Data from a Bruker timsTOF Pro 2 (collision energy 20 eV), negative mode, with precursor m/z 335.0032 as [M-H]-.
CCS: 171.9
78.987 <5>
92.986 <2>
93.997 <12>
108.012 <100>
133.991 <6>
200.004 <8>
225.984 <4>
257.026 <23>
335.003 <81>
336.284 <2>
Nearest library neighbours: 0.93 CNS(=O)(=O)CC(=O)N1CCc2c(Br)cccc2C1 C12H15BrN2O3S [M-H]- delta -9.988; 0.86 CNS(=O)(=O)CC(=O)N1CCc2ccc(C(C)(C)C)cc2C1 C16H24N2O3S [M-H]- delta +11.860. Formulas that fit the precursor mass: C12H14Cl2N2O3S (+0.8 ppm), C8H7ClF2N8OS (-4.6 ppm), C17H11Cl2FO2 (-4.6 ppm), C11H8F4N4S2 (-6.5 ppm), C13H4ClF3N6 (-9.9 ppm); 116 CHNOPSFCl formulas within 10 ppm. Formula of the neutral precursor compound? C12H14Cl2N2O3S. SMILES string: CNS(=O)(=O)CC(=O)N1CCc2cc(Cl)cc(Cl)c2C1. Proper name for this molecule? 2-(6,8-dichloro-1,2,3,4-tetrahydroisoquinolin-2-yl)-N-methyl-2-oxoethane-1-sulfonamide.
